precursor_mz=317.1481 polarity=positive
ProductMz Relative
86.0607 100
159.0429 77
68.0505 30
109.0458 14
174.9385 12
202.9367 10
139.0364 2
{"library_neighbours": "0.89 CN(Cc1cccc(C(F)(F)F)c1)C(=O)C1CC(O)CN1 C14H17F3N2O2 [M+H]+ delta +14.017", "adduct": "[M+H]+", "candidate_formulas": "C15H19F3N2O2 (+3.0 ppm), C9H22ClFN6O3 (-5.6 ppm), C11H26Cl2N4O2 (-7.8 ppm), C10H17F5N6 (-8.4 ppm), C13H27F2O2PS (-9.2 ppm); 43 CHNOPSFCl formulas within 10 ppm", "formula": "C15H19F3N2O2", "smiles": "CC(Cc1ccc(C(F)(F)F)cc1)NC(=O)C1CC(O)CN1", "instrument": "Bruker timsTOF Pro 2", "collision_energy": "60 eV"}
